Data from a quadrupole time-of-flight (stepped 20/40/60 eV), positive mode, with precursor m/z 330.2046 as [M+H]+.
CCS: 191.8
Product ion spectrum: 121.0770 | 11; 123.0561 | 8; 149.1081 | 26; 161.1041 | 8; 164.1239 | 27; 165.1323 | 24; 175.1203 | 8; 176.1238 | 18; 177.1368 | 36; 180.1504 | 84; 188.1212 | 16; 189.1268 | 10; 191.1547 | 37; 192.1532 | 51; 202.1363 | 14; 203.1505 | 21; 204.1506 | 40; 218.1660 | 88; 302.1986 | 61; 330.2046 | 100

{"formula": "C16H23N7O", "groups": "amide, pyrimidine", "smiles": "CC(C)c1cc(N2CC(n3cc(C(N)=O)nn3)C2)nc(C(C)C)n1"}
